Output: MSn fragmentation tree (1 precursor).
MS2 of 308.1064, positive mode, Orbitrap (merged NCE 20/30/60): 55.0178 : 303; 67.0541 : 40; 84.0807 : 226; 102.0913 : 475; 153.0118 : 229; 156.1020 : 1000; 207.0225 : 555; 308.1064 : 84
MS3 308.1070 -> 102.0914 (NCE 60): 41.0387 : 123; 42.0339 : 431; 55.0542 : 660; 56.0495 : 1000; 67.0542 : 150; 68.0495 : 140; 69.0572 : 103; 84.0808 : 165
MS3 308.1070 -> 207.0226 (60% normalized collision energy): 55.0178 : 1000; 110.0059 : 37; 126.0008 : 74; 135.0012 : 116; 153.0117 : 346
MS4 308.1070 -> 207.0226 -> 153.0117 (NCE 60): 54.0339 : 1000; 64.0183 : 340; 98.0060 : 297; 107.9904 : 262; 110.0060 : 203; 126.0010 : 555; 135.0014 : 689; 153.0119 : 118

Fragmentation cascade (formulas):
C14H18N3O3S+ -(C9H6N2O2S)-> C5H12NO+
C14H18N3O3S+ -(C5H11NO)-> C9H7N2O2S+ -(C3H2O)-> C6H5N2OS+
Precursor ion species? [M+H]+
What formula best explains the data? C14H17N3O3S
Connectivity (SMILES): O=C(CCn1cnc2sccc2c1=O)N1CCC(CO)C1
Compound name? 3-{3-[3-(hydroxymethyl)pyrrolidin-1-yl]-3-oxopropyl}-3H,4H-thieno[2,3-d]pyrimidin-4-one
